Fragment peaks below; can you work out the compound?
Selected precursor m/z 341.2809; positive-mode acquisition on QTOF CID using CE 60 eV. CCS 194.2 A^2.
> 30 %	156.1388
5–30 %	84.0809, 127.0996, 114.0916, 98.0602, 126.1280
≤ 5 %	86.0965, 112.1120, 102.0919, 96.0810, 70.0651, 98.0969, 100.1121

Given [M+H]+, one obtains M = 341.2809 - 1.0073 = 340.2736 Da.
Of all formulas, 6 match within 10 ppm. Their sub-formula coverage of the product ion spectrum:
C19H36N2O3 +3.0 ppm, 100%
C17H33FN6 -4.3 ppm, 24%
C12H33FN8O2 +7.6 ppm, 6%
C19H36N2O3 (+3.0 ppm, RDBE 3) gives the best fit to the product ions.
Assigned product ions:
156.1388 C9H18NO+, loss of C10H19NO2
127.0996 C7H13NO+, loss of C12H24NO2
114.0916 C6H12NO+, loss of C13H25NO2
98.0602 C5H8NO+, loss of C14H29NO2
84.0809 C5H10N+, loss of C14H27NO3
Suggested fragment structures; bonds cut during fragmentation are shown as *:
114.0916 *N1CCOC(CC)C1
It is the C19H36N2O3 compound drawn as CCC1CN(C(CC)C(=O)NCCOC2CCCCCC2)CCO1.
